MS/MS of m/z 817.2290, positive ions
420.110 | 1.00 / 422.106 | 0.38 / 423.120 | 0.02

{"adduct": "[2M+Na]+", "neutral_mass": "397.1193", "formula": "C21H20ClN3O3", "rdbe": "13", "instrument": "Bruker timsTOF Pro 2", "collision_energy": "40 eV", "ccs": "266.6"}
